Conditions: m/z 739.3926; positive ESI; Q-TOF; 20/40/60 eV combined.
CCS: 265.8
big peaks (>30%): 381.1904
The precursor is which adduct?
[2M+Na]+
Determine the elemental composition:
C19H26N4O3
